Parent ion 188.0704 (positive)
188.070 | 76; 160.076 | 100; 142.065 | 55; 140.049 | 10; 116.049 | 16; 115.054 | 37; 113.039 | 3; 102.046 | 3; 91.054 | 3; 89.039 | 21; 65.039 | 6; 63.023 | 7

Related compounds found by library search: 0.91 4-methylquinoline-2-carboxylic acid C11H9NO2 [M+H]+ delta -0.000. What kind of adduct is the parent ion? [M+H]+. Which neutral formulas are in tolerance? C11H9NO2 (-1.1 ppm), C6H10ClN5 (+3.5 ppm). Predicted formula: C11H9NO2. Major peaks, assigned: 160.076 C10H10NO+, 142.065 C10H8N+, 140.049 C10H6N+. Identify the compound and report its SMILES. Cc1ccc2nc(C(=O)O)ccc2c1. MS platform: Orbitrap ID-X, MSn scans merged into one pseudo-MS2. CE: NCE 15/20/30/40/60 merged.
